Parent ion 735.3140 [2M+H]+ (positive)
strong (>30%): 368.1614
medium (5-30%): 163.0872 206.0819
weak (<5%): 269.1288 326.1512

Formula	C20H21N3O4
Fragments	368.1614 C20H22N3O4+; 326.1512 C18H20N3O3+; 269.1288 C16H17N2O2+; 206.0819 C11H12NO3+; 163.0872 C9H11N2O+
Groups	amide; lactam; phenol; benzene ring
Smiles	CC(=O)Nc1ccc(N2CC(C(=O)NCc3cccc(O)c3)CC2=O)cc1
Instrument	Bruker timsTOF Pro 2
Collision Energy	40 eV
Ccs	259.8
